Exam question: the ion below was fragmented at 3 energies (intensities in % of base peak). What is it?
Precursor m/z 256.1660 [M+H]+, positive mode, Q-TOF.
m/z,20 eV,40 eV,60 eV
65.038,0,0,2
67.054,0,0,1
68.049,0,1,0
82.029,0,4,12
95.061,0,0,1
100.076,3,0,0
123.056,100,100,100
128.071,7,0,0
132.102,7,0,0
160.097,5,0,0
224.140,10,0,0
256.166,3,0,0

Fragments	123.056 C6H7N2O+; 82.029 C4H4NO+
Formula	C12H21N3O3
Smiles	COCCN(CCOC)C(=O)c1cnn(C)c1C
Name	N,N-bis(2-methoxyethyl)-1,5-dimethyl-1H-pyrazole-4-carboxamide
